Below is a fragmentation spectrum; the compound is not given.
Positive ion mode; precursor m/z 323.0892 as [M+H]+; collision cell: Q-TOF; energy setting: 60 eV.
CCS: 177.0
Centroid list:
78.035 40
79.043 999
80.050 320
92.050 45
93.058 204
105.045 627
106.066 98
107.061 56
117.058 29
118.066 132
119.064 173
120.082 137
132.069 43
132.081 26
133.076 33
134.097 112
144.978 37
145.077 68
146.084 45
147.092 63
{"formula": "C15H18N2O2S2", "smiles": "Cc1csc(S(=O)(=O)N2CC(C)(C)C2c2ccncc2)c1"}
